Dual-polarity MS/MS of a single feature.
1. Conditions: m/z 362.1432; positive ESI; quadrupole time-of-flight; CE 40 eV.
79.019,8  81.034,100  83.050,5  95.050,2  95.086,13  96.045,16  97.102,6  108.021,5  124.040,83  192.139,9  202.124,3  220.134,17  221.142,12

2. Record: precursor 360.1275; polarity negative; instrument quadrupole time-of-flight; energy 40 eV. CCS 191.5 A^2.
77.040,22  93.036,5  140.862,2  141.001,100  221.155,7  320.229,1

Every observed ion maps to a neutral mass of 361.1359 from 362.1432 as [M+H]+; 361.1348 from 360.1275 as [M-H]-.
formula	C19H23NO4S
fragments	from the [M+H]+ precursor, 220.134 C13H18NO2+; 124.040 C6H6NO2+; 96.045 C5H6NO+; 95.086 C7H11+; 81.034 C5H5O+
smiles	C1CCCC(NC(=O)c2ccc(CS(=O)(=O)c3ccccc3)o2)C1C
